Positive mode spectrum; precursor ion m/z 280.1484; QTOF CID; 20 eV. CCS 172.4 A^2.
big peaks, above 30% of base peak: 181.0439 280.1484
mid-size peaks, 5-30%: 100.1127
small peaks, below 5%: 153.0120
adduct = [M+H]+
neutral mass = 279.1405
candidate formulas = C14H21N3OS (+2.1 ppm), C13H23ClFNO2 (+3.5 ppm), C12H23FNO3P (+4.2 ppm), C16H19F2NO (-8.4 ppm); 17 CHNOPSFCl formulas within 10 ppm
formula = C14H21N3OS
fragments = 181.0439 C8H9N2OS+; 100.1127 C6H14N+
smiles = CCSc1ccc(NC(=O)N2CCCCCC2)cn1
